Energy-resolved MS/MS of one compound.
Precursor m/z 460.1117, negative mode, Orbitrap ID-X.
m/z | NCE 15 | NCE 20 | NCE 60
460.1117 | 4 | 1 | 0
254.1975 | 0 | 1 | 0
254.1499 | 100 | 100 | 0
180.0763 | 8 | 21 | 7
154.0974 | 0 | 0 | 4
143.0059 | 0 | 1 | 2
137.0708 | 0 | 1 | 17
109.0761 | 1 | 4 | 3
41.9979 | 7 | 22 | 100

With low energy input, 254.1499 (C12H20N3O3-) is the prominent product ion; with high energy input, 41.9979 (CNO-) is.
Ion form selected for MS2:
[M-H]-
For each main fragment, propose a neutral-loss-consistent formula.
254.1499 C12H20N3O3-, 41.9979 CNO-
Candidate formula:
C19H25ClFN3O5S
Structural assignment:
CCC(C)C(NC(=O)OC(C)(C)C)c1nnc(S(=O)(=O)Cc2c(F)cccc2Cl)o1
